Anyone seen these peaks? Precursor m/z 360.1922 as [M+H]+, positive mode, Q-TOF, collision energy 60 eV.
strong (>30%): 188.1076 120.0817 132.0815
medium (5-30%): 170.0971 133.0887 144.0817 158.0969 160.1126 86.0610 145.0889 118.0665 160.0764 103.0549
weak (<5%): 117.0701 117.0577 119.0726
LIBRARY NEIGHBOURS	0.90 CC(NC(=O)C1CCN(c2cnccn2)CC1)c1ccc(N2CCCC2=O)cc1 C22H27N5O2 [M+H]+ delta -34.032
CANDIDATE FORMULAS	C19H25N3O4 (+1.2 ppm), C12H22FN9O3 (+5.5 ppm), C11H30ClN7O2S (-5.8 ppm), C12H30N3O7P (+7.8 ppm), C22H27ClFN (+9.2 ppm); 49 CHNOPSFCl formulas within 10 ppm
FORMULA	C19H25N3O4
PRECURSOR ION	C19H26N3O4+
SMILES	CC(=O)N1CC(O)CC1C(=O)NC(C)c1ccc(N2CCCC2=O)cc1
